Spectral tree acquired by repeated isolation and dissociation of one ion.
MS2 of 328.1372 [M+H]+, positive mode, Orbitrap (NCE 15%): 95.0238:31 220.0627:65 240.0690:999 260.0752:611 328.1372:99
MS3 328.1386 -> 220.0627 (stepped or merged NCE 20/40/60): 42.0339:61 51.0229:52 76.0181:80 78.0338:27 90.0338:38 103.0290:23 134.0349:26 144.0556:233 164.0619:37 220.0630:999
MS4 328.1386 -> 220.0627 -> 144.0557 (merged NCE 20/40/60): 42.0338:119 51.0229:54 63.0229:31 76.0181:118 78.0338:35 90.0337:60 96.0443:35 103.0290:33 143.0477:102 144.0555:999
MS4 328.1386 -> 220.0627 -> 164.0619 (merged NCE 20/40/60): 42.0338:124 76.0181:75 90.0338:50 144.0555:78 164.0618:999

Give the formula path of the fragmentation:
C14H17F3N5O+ -(C5H10F2)-> C9H7FN5O+ -(CHFN2O)-> C8H6N3+
C14H17F3N5O+ -(C5H10F2)-> C9H7FN5O+ -(CN2O)-> C8H7FN3+
Question: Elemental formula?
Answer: C14H16F3N5O
Question: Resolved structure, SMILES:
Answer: c1(C(F)(F)F)nn(C)cc1NC(=O)c1ccnn1C1CCCC1
